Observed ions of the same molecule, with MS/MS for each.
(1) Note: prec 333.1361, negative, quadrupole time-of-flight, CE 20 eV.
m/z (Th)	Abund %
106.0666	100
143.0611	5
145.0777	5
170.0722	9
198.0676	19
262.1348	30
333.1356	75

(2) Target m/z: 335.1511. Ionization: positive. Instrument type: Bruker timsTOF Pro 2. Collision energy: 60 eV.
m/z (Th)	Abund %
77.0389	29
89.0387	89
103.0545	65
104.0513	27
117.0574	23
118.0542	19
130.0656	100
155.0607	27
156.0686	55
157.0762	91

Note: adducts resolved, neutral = 334.1434 from 333.1361 as [M-H]-; 334.1438 from 335.1511 as [M+H]+.
Which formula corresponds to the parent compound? C19H18N4O2. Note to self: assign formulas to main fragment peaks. from the [M+H]+ precursor, 157.0762 C10H9N2+; 156.0686 C10H8N2+; 155.0607 C10H7N2+; 89.0387 C7H5+; 77.0389 C6H5+. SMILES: Cc1cccc(NC(=O)C(=O)NCc2cccc(-n3cccn3)c2)c1.
